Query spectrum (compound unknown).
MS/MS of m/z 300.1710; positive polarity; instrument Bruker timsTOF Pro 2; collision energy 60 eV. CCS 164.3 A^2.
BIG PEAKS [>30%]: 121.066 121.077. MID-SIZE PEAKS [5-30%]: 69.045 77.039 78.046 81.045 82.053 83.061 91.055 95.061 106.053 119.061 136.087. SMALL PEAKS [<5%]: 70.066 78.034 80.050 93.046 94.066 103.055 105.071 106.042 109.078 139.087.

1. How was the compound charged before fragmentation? [M+H]+
2. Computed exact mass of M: 299.1634
3. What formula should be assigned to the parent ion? C17H22N3O2+
4. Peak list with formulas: 121.077 C7H9N2+, 121.066 C8H9O+, 82.053 C4H6N2+
5. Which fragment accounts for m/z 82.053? C4H6N2+
6. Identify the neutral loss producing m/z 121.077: C10H13NO2
7. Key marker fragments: 121.066 = methoxybenzyl, 91.055 = benzyl/tropylium, 77.039 = phenyl
8. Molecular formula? C17H21N3O2
9. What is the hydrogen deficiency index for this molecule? 9
10. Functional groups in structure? amide; methoxy; benzene ring; imidazole
11. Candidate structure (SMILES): COc1ccc(CCC(=O)NC2CCc3nccn3C2)cc1
12. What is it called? N-{5H,6H,7H,8H-imidazo[1,2-a]pyridin-6-yl}-3-(4-methoxyphenyl)propanamide
